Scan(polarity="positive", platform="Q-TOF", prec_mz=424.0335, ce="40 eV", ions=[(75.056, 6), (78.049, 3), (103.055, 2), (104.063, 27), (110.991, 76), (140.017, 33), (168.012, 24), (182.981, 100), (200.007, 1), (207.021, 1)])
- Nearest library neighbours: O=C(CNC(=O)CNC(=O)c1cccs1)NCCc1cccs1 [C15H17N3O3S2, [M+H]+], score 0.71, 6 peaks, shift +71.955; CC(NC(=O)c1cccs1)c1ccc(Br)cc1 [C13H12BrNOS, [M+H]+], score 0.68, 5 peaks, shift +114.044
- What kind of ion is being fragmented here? [M+H]+
- Calculate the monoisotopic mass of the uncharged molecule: 423.0252
- Provide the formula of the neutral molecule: C17H18BrN3O3S
- What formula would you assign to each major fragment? 182.981 C8H8Br+; 168.012 C7H6NO2S+; 140.017 C6H6NOS+; 110.991 C5H3OS+; 104.063 C8H8+
- How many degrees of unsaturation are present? 10
- SMILES: CC(NC(=O)CNC(=O)CNC(=O)c1cccs1)c1ccccc1Br
- Common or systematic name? N-[1-(2-bromophenyl)ethyl]-2-{2-[(thiophen-2-yl)formamido]acetamido}acetamide
